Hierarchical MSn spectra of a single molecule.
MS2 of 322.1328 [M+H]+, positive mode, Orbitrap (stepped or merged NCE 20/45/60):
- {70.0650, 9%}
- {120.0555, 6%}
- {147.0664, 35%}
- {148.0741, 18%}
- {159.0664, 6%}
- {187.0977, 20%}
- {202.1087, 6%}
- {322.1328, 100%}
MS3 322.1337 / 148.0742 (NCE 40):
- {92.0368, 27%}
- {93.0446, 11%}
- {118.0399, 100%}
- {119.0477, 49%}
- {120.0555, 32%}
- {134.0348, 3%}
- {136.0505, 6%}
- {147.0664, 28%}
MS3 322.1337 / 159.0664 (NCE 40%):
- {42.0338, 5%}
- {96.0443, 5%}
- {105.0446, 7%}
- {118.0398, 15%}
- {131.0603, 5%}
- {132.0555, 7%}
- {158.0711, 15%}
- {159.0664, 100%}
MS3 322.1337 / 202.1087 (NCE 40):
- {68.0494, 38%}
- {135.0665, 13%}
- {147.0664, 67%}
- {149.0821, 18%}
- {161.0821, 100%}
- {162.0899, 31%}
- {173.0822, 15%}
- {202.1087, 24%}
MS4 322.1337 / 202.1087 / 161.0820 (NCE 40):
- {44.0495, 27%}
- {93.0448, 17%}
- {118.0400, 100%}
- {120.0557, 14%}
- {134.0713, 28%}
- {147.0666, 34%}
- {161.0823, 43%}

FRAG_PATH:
C14H20N5O2S+, minus C7H12NO2S gives C7H8N4+
C14H20N5O2S+, minus C6H13NO2S gives C8H7N4+
C14H20N5O2S+, minus C4H8O2S gives C10H12N5+, minus C2H3N gives C8H9N4+
Formula	C14H19N5O2S
Smiles	CN(C1CCN(c2ncnc3[nH]ccc23)C1)S(=O)(=O)C1CC1
